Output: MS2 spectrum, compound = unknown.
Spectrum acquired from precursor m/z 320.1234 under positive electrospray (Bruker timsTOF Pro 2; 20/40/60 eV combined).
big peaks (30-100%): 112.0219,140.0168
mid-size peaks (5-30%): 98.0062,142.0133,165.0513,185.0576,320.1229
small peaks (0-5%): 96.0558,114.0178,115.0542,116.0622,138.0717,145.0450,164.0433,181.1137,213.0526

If [M+H]+ is correct, the neutral compound is 320.1234 - 1.0073 = 319.1161 Da.
Candidates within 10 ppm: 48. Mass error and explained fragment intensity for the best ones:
C13H19F2N3O2S -1.5 ppm, 98%
C16H18FN3OS +2.1 ppm, 98%
C14H23FNO2PS -3.1 ppm, 97%
C13H16F3N3O3 +5.5 ppm, 98%
NOTE: C16H18FN3OS and C13H16F3N3O3 tie on coverage -> reporting C16H18FN3OS (+2.1 ppm, RDBE 9)
Formulas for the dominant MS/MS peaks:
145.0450 C10H6F+, loss of C6H13N3OS
140.0168 C6H6NOS+, loss of C10H13FN2
112.0219 C5H6NS+, loss of C11H13FN2O
98.0062 C4H4NS+, loss of C12H15FN2O
With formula C16H18FN3OS, the structure that explains the spectrum is O=C(CCc1nccs1)N1CCN(c2ccccc2F)CC1.
